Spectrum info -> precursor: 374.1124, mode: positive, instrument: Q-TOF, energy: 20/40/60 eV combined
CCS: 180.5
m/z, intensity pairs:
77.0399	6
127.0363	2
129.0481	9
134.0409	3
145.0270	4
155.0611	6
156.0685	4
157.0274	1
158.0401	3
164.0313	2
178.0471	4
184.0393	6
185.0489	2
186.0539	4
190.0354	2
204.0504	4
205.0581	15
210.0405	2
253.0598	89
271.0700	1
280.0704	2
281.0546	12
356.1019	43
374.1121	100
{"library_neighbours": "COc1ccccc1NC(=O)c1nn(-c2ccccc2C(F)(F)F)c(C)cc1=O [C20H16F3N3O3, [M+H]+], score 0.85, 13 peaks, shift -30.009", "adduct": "[M+H]+", "neutral_mass": "373.1038", "formula": "C19H14F3N3O2", "fragments": "356.1019 C19H13F3N3O+, 281.0546 C13H8F3N2O2+, 253.0598 C12H8F3N2O+, 156.0685 C10H8N2+, 145.0270 C7H4F3+", "smiles": "Cc1cc(=O)c(C(=O)Nc2ccccc2)nn1-c1ccccc1C(F)(F)F", "name": "6-methyl-4-oxo-N-phenyl-1-[2-(trifluoromethyl)phenyl]-1,4-dihydropyridazine-3-carboxamide"}
